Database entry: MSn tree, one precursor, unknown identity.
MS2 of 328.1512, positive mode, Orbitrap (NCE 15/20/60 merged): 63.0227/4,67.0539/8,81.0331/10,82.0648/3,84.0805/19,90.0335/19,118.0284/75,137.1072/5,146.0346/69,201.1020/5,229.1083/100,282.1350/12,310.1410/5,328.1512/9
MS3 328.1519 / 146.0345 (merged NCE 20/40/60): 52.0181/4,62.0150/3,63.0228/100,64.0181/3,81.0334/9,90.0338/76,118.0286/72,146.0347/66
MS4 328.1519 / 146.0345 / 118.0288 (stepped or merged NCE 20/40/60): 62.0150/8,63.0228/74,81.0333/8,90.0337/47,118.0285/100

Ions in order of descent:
C15H18N7O2+, minus C8H14N4O gives C7H4N3O+, minus N2 gives C7H4NO+
Adduct	[M+H]+
Formula	C15H17N7O2
Smiles	O=C(c1ccc2n[nH]nc2c1)N1CCCC(n2cc(CO)nn2)C1
